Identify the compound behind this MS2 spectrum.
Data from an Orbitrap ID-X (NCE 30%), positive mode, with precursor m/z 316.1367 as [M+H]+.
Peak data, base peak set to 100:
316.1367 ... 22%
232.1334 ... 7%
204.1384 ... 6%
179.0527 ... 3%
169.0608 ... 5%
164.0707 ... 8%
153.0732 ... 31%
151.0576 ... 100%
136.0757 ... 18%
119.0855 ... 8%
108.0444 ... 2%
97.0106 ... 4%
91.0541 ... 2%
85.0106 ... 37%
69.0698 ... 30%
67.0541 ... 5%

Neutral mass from [M+H]+: 316.1367 - 1.0073 = 315.1294 Da.
We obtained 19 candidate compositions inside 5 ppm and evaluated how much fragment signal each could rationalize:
C18H21NO2S +0.4 ppm, 98%
C8H19F2N7O2S +1.7 ppm, 92%
C13H22ClN5S +3.1 ppm, 85%
C15H22FNO3S -3.2 ppm, 98%
Rather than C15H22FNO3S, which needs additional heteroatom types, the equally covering C18H21NO2S is selected (+0.4 ppm, RDBE 9).
Fragment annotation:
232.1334 C14H18NO2+, loss of C4H4S
164.0707 C9H10NO2+, loss of C9H12S
153.0732 C9H13S+, loss of C9H9NO2
151.0576 C9H11S+, loss of C9H11NO2
136.0757 C8H10NO+, loss of C10H12OS
85.0106 C4H5S+, loss of C14H17NO2
69.0698 C5H9+, loss of C13H13NO2S
Fragmentation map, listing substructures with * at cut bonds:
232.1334 *C1(C(=O)Nc2ccc(OCC)cc2)CCCC1
164.0707 *C(=O)Nc1ccc(OCC)cc1
153.0732 *C1(c2cccs2)CCCC1
151.0576 *C1(c2cccs2)CCCC1
Our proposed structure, CCOc1ccc(NC(=O)C2(c3cccs3)CCCC2)cc1, matches the formula C18H21NO2S.
